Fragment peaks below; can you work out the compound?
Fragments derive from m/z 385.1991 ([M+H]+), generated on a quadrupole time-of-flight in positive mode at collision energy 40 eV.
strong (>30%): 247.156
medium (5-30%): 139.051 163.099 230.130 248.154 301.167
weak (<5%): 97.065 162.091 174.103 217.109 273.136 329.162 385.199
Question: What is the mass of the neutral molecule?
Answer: 384.1910
Question: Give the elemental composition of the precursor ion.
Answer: C19H25N6O3+
Question: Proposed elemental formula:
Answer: C19H24N6O3
Question: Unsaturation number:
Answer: 11
Question: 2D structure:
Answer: Cc1noc(CCC(=O)Nc2ncnc3c2c(C)c(C)n3CC2CCCO2)n1
